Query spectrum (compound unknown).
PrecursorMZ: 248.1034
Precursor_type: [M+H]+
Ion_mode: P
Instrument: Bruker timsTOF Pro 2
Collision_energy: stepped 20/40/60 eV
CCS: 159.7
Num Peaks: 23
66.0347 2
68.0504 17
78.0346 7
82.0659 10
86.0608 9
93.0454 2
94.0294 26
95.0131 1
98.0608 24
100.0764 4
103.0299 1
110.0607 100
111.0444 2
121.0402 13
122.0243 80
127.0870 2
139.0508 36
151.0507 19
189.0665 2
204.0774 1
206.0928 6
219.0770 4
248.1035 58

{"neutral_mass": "247.0957", "precursor_ion": "C12H14N3O3+", "fragments": "139.0508 C6H7N2O2+; 122.0243 C6H4NO2+; 110.0607 C6H8NO+", "formula": "C12H13N3O3", "rdbe": "8", "groups": "amide, phenol, pyridine", "smiles": "Cc1noc(C)c1CNC(=O)c1ccc(O)nc1"}
